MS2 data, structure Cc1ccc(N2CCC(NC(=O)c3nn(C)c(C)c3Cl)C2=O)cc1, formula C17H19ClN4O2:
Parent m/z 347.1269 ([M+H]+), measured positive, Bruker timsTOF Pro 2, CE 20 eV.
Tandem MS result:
120.081 / 2, 146.097 / 3, 157.017 / 19, 174.092 / 100, 301.122 / 9, 329.117 / 36, 347.128 / 55
